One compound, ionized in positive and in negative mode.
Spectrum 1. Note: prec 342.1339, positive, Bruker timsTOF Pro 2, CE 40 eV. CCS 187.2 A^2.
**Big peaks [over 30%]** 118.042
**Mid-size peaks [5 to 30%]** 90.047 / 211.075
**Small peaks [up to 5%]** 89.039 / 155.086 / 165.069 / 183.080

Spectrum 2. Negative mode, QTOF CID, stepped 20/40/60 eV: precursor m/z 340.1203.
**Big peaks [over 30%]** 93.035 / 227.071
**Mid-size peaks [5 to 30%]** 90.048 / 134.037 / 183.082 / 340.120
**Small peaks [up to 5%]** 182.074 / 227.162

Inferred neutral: 341.1266 from 342.1339 as [M+H]+, 341.1276 from 340.1203 as [M-H]-
Question: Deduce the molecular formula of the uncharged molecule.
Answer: C19H19NO5
Question: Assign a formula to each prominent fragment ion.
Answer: from the [M+H]+ precursor, 211.075 C14H11O2+; 183.080 C13H11O+; 155.086 C12H11+; 118.042 C8H6O+; 90.047 C7H6+
Question: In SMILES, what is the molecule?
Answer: C1COCC(C(=O)O)N1C(=O)c1ccc(COc2ccccc2)cc1
